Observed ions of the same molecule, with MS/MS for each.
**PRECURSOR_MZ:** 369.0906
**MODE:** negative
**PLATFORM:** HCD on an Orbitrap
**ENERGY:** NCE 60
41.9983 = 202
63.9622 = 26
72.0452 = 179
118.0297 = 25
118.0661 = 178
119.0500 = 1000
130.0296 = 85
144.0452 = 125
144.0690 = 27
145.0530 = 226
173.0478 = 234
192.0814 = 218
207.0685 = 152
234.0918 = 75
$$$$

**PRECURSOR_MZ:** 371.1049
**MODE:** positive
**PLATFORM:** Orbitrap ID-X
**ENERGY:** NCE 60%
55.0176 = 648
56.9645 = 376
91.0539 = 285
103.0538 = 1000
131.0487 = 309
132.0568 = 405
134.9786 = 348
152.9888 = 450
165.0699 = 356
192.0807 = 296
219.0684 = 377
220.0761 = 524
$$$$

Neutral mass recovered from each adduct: 370.0979 from 369.0906 as [M-H]-; 370.0976 from 371.1049 as [M+H]+.
Write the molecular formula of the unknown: C19H18N2O4S
For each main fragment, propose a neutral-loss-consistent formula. from the [M-H]- precursor, 192.0814 C14H10N-, 145.0530 C9H7NO-, 118.0661 C8H8N-, 72.0452 C3H6NO-, 41.9983 CNO-
Chemical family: Benzenoids > Benzene and substituted derivatives > Benzenesulfonamides
Structural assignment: CCC(=O)NS(=O)(=O)c1ccc(-c2c(-c3ccccc3)noc2C)cc1
Name: Parecoxib
